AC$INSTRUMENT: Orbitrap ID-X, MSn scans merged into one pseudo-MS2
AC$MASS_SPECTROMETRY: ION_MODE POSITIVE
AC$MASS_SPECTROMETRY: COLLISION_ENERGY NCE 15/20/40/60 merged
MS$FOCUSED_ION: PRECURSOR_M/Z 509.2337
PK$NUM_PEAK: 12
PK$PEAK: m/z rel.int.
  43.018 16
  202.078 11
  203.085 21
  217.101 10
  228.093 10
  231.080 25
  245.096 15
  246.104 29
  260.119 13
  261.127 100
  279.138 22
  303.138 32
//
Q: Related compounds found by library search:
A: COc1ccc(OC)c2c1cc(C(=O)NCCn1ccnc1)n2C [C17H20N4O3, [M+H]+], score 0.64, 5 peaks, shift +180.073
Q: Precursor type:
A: [M+H]+
Q: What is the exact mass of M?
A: 508.2273
Q: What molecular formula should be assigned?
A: C27H34F2O7
Q: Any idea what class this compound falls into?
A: Steroids and steroid derivatives / Pregnane steroids
Q: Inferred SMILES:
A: O=C(COC(C)=O)C1(OC(=O)CCC)CCC2C3CC(F)C4=CC(=O)C=CC4(C)C3(F)C(O)CC21C
Q: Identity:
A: difluprednate
